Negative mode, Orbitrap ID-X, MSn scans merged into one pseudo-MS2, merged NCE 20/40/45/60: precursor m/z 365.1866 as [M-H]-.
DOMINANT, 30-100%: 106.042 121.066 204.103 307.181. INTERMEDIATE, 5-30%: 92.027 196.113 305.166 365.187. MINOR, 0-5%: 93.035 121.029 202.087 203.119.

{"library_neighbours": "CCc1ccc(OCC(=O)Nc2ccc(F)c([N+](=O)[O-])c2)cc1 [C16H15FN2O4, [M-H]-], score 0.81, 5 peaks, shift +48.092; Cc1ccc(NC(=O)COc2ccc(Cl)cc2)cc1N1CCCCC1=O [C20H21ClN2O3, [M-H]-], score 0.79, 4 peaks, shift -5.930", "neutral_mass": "366.1943", "formula": "C22H26N2O3", "precursor_ion": "C22H25N2O3-", "smiles": "CCc1cccc(OCC(=O)Nc2cccc(C(=O)N3CCCCC3)c2)c1"}
